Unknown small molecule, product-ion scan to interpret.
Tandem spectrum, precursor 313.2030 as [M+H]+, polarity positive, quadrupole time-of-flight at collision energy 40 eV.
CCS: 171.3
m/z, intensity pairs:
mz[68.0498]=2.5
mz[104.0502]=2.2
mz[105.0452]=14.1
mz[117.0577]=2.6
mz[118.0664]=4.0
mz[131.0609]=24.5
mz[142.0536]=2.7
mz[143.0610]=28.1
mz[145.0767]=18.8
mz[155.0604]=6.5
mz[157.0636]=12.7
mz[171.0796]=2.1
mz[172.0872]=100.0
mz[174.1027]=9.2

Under [M+H]+, neutral M equals 313.2030 - 1.0073 = 312.1957 Da.
Neutral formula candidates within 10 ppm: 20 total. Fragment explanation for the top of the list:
C18H24N4O +2.3 ppm, 98%
C8H22F2N10O +3.6 ppm, 62%
C10H28N6O3S +4.4 ppm, 54%
Going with C18H24N4O here - most fragments fit it, +2.3 ppm off, RDBE 9.
Candidate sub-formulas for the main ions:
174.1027 C10H12N3+, loss of C8H13NO
172.0872 C10H10N3+, loss of C8H15NO
143.0610 C9H7N2+, loss of C9H18N2O
131.0609 C8H7N2+, loss of C10H18N2O
105.0452 C6H5N2+, loss of C12H20N2O
Suggested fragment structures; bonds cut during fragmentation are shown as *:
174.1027 *Cc1cn(C)nc1-c1cccnc1
172.0872 *Cc1cn(C)nc1-c1cccnc1
Annotation: Cn1cc(CN2CCOCC3(CCC3)C2)c(-c2cccnc2)n1, C18H24N4O
